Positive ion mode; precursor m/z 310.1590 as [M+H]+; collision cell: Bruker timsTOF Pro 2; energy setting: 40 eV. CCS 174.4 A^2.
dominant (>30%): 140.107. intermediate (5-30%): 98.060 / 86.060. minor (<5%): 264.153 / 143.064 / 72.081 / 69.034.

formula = C15H23N3O2S
smiles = CC(C)c1cnc(NC(=O)C(C(C)C)N2CCCC2=O)s1
